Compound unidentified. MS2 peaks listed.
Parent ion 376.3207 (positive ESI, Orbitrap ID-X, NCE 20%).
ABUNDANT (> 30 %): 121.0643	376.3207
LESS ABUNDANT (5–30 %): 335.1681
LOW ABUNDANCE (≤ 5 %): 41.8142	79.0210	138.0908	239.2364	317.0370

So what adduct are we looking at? [M+H]+
How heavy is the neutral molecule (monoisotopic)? 375.3137
Calculated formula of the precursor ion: C24H42NO2+
Major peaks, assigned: 239.2364 C16H31O+; 121.0643 C8H9O+
The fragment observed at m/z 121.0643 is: C8H9O+
Precursor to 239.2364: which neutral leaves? C8H11NO
Molecular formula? C24H41NO2
Degrees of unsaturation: 5
What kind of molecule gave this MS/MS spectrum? Benzenoids / Phenol ethers
NP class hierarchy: Fatty acids; Fatty amides
Which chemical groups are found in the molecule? amide; methoxy; benzene ring; long alkyl chain
Proposed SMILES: CCCCCCCCCCCCCCCC(=O)NCc1cccc(OC)c1
Which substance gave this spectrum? N-(3-Methoxybenzyl)palmitamide
Usual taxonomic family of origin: Brassicaceae
